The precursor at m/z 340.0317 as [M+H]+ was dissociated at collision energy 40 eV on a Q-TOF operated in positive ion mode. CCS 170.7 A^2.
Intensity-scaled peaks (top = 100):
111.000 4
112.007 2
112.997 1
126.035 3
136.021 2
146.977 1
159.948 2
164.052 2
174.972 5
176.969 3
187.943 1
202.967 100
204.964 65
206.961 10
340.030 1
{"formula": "C13H13Cl2F2NO3", "smiles": "c1c(Cl)c(C(=O)N2CCC(O)(C(F)F)C2)cc(Cl)c1OC"}
